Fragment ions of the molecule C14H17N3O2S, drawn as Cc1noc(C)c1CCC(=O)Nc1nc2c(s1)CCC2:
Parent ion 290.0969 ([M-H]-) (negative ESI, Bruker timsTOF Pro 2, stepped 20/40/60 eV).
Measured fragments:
83.0503 | 26
97.0123 | 22
105.0465 | 186 "C6H5N2-"
112.0225 | 70 "C5H6NS-"
124.0223 | 30 "C6H6NS-"
124.0773 | 32 "C7H10NO-"
137.0183 | 61 "C6H5N2S-"
138.0260 | 235 "C6H6N2S-"
139.0336 | 919 "C6H7N2S-"
263.0861 | 94 "C13H15N2O2S-"
290.0972 | 999 "C14H16N3O2S-"
